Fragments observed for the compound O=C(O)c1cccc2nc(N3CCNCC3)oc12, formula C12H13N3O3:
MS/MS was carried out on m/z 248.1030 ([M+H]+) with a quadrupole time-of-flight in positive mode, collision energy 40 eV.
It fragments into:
230.0932, 1.000; 205.0617, 0.882; 202.0981, 0.349; 187.0508, 0.594; 174.1031, 0.619; 159.0557, 0.650; 146.0239, 0.281; 134.0477, 0.267; 132.0447, 0.483; 131.0610, 0.398;
106.0294, 0.242; 85.0768, 0.667
